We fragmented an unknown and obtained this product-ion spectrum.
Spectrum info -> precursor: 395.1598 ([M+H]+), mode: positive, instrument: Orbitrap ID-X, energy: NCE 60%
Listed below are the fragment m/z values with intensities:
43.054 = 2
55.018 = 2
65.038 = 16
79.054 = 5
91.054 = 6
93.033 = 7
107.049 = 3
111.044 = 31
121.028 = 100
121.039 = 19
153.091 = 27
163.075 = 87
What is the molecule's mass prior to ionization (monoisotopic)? 394.1529. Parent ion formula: C22H23N2O5+. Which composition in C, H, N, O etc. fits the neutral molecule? C22H22N2O5. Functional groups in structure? amide, methoxy, benzene ring, furan. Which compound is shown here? N-{4-methoxy-3-[(3-propoxybenzoyl)amino]phenyl}-2-furamide. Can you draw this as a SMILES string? C(=O)(Nc1ccc(OC)c(NC(=O)c2cccc(OCCC)c2)c1)c1ccco1.
